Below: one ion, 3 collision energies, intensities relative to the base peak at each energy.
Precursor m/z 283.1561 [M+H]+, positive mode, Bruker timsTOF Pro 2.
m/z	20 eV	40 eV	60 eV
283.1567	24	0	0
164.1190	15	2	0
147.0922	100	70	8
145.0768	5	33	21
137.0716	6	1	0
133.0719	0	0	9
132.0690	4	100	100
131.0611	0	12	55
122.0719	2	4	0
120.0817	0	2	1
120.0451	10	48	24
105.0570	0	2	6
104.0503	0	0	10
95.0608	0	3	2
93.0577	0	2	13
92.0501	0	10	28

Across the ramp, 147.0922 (C9H11N2+) is the base peak at the low end and 132.0690 (C8H8N2+) at the high end.
fragments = 164.1190 C9H14N3+, 147.0922 C9H11N2+, 145.0768 C9H9N2+, 132.0690 C8H8N2+, 131.0611 C8H7N2+, 120.0451 C7H6NO+, 93.0577 C6H7N+, 92.0501 C6H6N+
formula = C16H18N4O
smiles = Cc1ccnc(C(NC(=O)Cc2cccnc2)C2CC2)n1
